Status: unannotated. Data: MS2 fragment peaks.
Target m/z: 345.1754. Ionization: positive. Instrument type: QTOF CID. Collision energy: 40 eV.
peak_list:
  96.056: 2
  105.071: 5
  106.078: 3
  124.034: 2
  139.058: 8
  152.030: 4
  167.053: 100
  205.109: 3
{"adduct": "[M+H]+", "formula": "C18H24N4OS", "smiles": "CC(C)(C)c1ccc(C(=O)N2CCC(Nc3cccnn3)CC2)s1"}
